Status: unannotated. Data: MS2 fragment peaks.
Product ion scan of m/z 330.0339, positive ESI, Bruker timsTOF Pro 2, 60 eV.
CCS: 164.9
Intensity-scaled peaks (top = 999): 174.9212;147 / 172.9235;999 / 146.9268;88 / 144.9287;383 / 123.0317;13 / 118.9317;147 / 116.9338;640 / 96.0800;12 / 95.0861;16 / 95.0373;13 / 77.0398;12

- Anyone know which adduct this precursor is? [M+H]+
- Best-fit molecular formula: C13H16BrNO4
- Identify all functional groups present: carboxylic acid; amide; furan; aryl bromide
- What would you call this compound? 2-[1-(5-bromofuran-3-carbonyl)azepan-4-yl]acetic acid
- Candidate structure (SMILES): O=C(O)CC1CCCN(C(=O)c2coc(Br)c2)CC1
